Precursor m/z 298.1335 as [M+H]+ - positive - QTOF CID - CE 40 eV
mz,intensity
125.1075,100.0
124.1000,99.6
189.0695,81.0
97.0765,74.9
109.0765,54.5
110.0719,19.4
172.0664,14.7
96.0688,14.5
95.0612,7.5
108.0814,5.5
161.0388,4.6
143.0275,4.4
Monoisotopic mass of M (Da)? 297.1259
Possible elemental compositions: C10H13F2N9 (+0.1 ppm), C12H19N5O2S (+0.9 ppm), C7H14F3N9O (-3.8 ppm), C17H16FN3O (-5.1 ppm), C9H18ClF2N7 (-6.1 ppm); 25 CHNOPSFCl formulas within 10 ppm
MolecularFormula: C12H19N5O2S
Annotation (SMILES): CCn1nc(C)c(S(=O)(=O)N(C)c2cnn(C)c2)c1C
